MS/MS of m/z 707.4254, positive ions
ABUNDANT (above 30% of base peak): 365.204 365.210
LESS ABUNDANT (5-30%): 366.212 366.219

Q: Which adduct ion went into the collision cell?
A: [2M+Na]+
Q: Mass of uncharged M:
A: 342.2168
Q: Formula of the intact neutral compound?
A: C18H26N6O
Q: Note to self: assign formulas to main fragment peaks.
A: 365.204 C18H26N6NaO+
Q: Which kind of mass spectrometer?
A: Bruker timsTOF Pro 2
Q: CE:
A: 20 eV
Q: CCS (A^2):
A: 257.3
